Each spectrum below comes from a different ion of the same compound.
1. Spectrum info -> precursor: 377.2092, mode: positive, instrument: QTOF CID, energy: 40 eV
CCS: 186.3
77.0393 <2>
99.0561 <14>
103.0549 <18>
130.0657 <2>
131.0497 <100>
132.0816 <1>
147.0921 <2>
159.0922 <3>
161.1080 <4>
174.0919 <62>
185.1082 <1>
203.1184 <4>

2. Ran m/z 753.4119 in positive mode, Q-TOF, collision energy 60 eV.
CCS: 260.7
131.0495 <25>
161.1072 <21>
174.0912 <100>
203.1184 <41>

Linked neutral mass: 376.2019 from 377.2092 as [M+H]+; 376.2023 from 753.4119 as [2M+H]+
1. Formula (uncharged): C21H24N6O
2. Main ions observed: from the [M+H]+ precursor, 203.1184 C12H15N2O+; 174.0919 C11H12NO+; 131.0497 C9H7O+; 103.0549 C8H7+; 99.0561 C4H7N2O+
3. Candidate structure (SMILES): Cc1cccc(C)c1-n1nnnc1CN1CCNC(=O)CC1c1ccccc1
